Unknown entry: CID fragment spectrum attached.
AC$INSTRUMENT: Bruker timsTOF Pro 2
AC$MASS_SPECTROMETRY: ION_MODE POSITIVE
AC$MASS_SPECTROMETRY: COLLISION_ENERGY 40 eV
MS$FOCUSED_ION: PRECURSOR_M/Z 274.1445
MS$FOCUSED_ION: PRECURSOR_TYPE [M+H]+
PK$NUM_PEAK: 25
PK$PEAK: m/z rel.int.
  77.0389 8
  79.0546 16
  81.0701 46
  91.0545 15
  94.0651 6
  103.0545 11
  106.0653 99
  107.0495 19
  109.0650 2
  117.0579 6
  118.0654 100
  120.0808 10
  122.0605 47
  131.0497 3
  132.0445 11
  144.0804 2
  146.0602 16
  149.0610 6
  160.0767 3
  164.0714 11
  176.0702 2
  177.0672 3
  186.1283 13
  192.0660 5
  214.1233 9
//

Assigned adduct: [M+H]+. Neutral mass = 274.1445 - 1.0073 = 273.1372 Da.
Mass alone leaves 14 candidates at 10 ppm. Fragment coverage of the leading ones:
C16H19NO3 +2.7 ppm, 99%
C10H20N5O2P +6.5 ppm, 92%
C9H16FN7O2 +8.3 ppm, 93%
Fragment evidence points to C16H19NO3; deviation +2.7 ppm, 8 rings plus double bonds.
Consistent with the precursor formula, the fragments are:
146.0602 C9H8NO+, loss of C7H12O2
122.0605 C7H8NO+, loss of C9H12O2
118.0654 C8H8N+, loss of C8H12O3
107.0495 C7H7O+, loss of C9H13NO2
106.0653 C7H8N+, loss of C9H12O3
81.0701 C6H9+, loss of C10H11NO3
79.0546 C6H7+, loss of C10H13NO3
Fragment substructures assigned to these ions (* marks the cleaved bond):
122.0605 *NC(=O)C1CC=CCC1
118.0654 *CCc1ccc(N*)cc1
107.0495 *C(=O)C1CC=CCC1
106.0653 *Cc1ccc(N*)cc1
Compound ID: 3-[4-(cyclohex-3-ene-1-amido)phenyl]propanoic acid; molecular formula C16H19NO3; SMILES O=C(O)CCc1ccc(NC(=O)C2CC=CCC2)cc1
